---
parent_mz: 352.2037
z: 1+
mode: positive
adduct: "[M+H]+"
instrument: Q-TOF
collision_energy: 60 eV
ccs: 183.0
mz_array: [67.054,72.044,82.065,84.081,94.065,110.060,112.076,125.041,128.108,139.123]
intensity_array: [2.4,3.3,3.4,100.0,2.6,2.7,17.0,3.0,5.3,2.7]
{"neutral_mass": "351.1958", "fragments": "128.108 C7H14NO+; 125.041 C7H6FO+; 112.076 C6H10NO+; 84.081 C5H10N+; 82.065 C5H8N+; 72.044 C3H6NO+", "diagnostic_ions": "84.081 = tetrahydropyridinium (piperidine type)", "formula": "C18H26FN3O3", "smiles": "CCNC(=O)C1CCCN(C(=O)NC(C)COc2ccc(F)cc2)C1"}
